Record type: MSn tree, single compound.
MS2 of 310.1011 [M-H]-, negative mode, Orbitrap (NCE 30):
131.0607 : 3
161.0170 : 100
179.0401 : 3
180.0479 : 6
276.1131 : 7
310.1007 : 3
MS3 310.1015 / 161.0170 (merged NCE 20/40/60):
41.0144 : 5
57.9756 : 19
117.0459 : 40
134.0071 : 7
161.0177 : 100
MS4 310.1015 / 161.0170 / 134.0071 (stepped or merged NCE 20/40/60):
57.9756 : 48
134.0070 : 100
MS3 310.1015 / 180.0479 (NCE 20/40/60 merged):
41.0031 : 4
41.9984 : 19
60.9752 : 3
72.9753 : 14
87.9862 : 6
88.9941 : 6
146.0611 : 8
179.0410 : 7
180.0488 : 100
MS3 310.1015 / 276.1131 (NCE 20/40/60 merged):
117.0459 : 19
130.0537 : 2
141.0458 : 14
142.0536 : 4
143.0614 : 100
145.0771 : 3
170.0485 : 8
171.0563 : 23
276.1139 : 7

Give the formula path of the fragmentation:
C17H16N3OS-, minus C9H11NO gives C8H5N2S-, minus CHN gives C7H4NS-
C17H16N3OS-, minus C8H6N2 gives C9H10NOS-
C17H16N3OS-, minus H2S gives C17H14N3O-
formula	C17H17N3OS
smiles	O=C(CSCc1nc2ccccc2[nH]1)NCc1ccccc1
